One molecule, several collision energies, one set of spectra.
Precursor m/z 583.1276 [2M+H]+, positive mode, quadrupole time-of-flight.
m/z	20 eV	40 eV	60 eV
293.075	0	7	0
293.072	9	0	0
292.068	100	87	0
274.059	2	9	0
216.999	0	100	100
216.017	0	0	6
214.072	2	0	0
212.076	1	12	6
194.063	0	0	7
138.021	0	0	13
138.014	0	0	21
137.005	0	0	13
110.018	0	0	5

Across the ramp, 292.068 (C11H18NO4S2+) is the base peak at the low end and 216.999 (C8H9O3S2+) at the high end.
Interpreted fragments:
292.068 C11H18NO4S2+, 216.999 C8H9O3S2+, 138.014 C7H6OS+, 137.005 C7H5OS+
Formula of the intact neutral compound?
C11H17NO4S2
Structure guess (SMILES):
S(C)(=O)(=O)Cc1cc(C(=O)NCC(C)O)sc1C
